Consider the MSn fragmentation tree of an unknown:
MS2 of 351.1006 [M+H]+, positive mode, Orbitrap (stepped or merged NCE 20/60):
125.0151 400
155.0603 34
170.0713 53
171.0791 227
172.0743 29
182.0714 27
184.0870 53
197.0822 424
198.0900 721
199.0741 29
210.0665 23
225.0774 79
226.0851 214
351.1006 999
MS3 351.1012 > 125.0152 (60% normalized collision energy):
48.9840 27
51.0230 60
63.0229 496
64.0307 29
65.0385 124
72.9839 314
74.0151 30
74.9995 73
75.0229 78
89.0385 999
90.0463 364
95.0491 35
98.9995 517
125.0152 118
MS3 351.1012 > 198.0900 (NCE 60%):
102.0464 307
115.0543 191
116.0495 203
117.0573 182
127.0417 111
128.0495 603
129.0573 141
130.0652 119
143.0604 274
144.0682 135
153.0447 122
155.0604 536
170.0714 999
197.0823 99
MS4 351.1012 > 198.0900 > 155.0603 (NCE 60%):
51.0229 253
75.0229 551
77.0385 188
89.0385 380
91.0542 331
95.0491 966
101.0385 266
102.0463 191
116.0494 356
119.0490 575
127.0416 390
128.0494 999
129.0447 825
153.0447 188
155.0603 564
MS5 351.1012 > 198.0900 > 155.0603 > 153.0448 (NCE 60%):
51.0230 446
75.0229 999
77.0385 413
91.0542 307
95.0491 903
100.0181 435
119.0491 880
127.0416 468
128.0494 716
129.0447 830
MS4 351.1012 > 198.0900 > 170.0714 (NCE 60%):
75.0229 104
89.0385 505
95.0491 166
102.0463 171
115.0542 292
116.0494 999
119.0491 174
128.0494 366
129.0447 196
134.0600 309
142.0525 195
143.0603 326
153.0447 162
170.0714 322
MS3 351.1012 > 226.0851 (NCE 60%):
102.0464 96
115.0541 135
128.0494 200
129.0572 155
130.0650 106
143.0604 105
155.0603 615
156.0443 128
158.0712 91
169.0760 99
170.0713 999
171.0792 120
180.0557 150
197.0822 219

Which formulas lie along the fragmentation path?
C19H16ClN4O+ -(C12H10N4O)-> C7H6Cl+
C19H16ClN4O+ -(C8H6ClO)-> C11H10N4+ -(CH3N2)-> C10H7N2+ -(H2)-> C10H5N2+
C19H16ClN4O+ -(C8H6ClO)-> C11H10N4+ -(CH2N)-> C10H8N3+
C19H16ClN4O+ -(C7H6Cl)-> C12H10N4O+
1. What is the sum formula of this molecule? C19H15ClN4O
2. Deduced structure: Nc1n[nH]c2cc(-c3ccc(=O)n(Cc4cccc(Cl)c4)c3)ccc12
